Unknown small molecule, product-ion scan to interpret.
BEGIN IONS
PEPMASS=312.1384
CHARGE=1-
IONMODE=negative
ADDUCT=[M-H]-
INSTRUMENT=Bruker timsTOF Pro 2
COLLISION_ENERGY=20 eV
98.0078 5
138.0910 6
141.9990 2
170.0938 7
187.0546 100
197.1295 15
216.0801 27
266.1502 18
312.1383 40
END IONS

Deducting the [M-H]- adduct from the precursor gives 312.1384 + 1.0073 = 313.1457 Da.
formula_candidates=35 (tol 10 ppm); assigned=C14H23N3O3S; error=-1.1 ppm; rdbe=5
With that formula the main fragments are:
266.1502 C13H20N3O3-, loss of CH2S
216.0801 C8H14N3O2S-, loss of C6H8O
197.1295 C10H17N2O2-, loss of C4H5NOS
187.0546 C7H11N2O2S-, loss of C7H11NO
170.0938 C7H12N3O2-, loss of C7H10OS
138.0910 C8H12NO-, loss of C6H10N2O2S
98.0078 C4H4NS-, loss of C10H18N2O3
Candidate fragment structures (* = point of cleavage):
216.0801 *N1CSCC1C(=O)NCC(=O)N(C)C
187.0546 *SCC(*)C(=O)NCC(=O)N(C)C
The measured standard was 2-[(3-cyclopentanecarbonyl-1,3-thiazolidin-4-yl)formamido]-N,N-dimethylacetamide (C14H23N3O3S), SMILES CN(C)C(=O)CNC(=O)C1CSCN1C(=O)C1CCCC1.
